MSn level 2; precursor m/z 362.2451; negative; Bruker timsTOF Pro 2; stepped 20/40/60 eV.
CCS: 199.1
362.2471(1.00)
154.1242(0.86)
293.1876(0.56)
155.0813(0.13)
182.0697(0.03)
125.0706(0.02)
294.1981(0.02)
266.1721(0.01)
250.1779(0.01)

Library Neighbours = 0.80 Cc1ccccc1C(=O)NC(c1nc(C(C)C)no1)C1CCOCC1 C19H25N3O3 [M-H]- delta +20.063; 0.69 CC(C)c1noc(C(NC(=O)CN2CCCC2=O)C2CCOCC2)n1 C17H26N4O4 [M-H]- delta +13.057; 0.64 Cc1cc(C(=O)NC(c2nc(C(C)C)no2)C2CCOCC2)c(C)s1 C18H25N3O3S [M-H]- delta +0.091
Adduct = [M-H]-
Formula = C20H33N3O3
Precursor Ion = C20H32N3O3-
Fragments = 293.1876 C16H25N2O3-; 154.1242 C9H16NO-
Groups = amide
Name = 2-(3-methylcyclohexyl)-N-[(oxan-4-yl)[3-(propan-2-yl)-1,2,4-oxadiazol-5-yl]methyl]acetamide
Smiles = CC1CCCC(CC(=O)NC(c2nc(C(C)C)no2)C2CCOCC2)C1
